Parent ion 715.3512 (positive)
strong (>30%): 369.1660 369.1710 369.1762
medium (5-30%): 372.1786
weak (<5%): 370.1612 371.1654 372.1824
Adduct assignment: [2M+Na]+. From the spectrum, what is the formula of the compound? C18H23FN4O2. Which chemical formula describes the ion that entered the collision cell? C36H46F2N8NaO4+. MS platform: Bruker timsTOF Pro 2. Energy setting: 40 eV. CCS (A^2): 253.3.
